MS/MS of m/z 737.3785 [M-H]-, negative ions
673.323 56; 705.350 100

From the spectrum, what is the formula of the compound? C40H50N8O6
IHD? 20
What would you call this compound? Daclatasvir
Structure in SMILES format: COC(=O)NC(C(=O)N1CCCC1c1ncc(-c2ccc(-c3ccc(-c4cnc(C5CCCN5C(=O)C(NC(=O)OC)C(C)C)[nH]4)cc3)cc2)[nH]1)C(C)C
Which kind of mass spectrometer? Orbitrap ID-X
Collision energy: 20% (normalized)
